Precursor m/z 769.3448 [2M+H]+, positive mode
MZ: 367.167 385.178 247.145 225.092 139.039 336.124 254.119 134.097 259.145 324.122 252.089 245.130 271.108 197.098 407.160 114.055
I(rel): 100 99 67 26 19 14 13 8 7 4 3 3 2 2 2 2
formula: C21H24N2O5
fragments: 367.167 C21H23N2O4+; 247.145 C14H19N2O2+; 139.039 C7H7O3+
smiles: Cc1oc(CN(C)C(=O)C2CC(=O)N(CCc3ccccc3)C2)cc1C(=O)O
name: 2-methyl-5-({N-methyl-1-[5-oxo-1-(2-phenylethyl)pyrrolidin-3-yl]formamido}methyl)furan-3-carboxylic acid
instrument: Bruker timsTOF Pro 2
collision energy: 40 eV
ccs: 264.3
